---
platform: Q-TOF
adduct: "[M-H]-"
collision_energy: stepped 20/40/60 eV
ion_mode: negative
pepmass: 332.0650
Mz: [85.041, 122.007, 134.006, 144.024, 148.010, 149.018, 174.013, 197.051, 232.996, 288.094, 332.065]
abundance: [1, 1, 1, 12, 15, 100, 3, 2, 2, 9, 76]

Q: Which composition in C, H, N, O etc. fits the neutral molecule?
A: C14H15N5OS2
Q: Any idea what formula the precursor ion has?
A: C14H14N5OS2-
Q: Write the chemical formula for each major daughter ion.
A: 149.018 C7H5N2S-, 148.010 C7H4N2S-, 144.024 C4H6N3OS-
Q: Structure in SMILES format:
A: c1ccc2sc(NCC3CN(c4nncs4)CCO3)nc2c1
Q: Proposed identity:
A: N-{[4-(1,3,4-thiadiazol-2-yl)morpholin-2-yl]methyl}-1,3-benzothiazol-2-amine
